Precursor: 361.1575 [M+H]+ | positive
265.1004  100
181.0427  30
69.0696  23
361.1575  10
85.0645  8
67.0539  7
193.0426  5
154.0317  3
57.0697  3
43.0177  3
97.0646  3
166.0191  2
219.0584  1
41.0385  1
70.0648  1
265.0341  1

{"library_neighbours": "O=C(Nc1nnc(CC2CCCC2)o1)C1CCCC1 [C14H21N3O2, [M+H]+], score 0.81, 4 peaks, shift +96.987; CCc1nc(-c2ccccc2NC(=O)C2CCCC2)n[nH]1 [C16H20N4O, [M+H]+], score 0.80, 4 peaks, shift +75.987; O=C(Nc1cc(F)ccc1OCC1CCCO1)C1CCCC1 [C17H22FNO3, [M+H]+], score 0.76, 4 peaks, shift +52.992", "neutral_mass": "360.1508", "formula": "C19H24N2O3S", "smiles": "COc1ccc2sc(N(CC3CCCO3)C(=O)C3CCCC3)nc2c1", "instrument": "Orbitrap ID-X", "collision_energy": "stepped or merged NCE 20/30/60"}
